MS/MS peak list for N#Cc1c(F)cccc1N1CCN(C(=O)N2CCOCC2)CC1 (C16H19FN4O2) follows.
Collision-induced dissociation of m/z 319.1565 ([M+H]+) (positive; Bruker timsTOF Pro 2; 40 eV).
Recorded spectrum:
<peaks>
70.029=70 C3H4NO+
114.056=100 C5H8NO2+
163.068=18 C9H8FN2+
176.075=3 C10H9FN2+
189.082=4 C11H10FN2+
190.079=13 C10H9FN3+
204.094=5 C11H11FN3+
232.089=6 C12H11FN3O+
</peaks>
